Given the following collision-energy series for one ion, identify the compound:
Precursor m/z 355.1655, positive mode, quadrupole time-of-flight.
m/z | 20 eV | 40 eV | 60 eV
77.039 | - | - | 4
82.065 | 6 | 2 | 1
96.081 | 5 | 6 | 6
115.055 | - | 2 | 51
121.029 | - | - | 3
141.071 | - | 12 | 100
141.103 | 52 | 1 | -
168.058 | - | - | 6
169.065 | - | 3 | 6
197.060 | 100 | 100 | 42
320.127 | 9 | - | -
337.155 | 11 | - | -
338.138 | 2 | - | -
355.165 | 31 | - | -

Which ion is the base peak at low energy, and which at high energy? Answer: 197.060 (C13H9O2+) and 141.071 (C11H9+), respectively.
What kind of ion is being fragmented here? [M+H]+. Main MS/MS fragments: 337.155 C20H21N2O3+; 197.060 C13H9O2+; 141.103 C7H13N2O+; 141.071 C11H9+. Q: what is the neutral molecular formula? C20H22N2O4. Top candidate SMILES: NC(=O)CC1(O)CCCN(C(=O)c2ccc(Oc3ccccc3)cc2)C1.
